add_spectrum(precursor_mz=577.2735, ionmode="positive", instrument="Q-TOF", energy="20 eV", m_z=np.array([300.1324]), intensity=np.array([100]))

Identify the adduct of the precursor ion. [2M+Na]+
Q: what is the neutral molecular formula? C14H19N3O3
Main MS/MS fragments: 300.1324 C14H19N3NaO3+
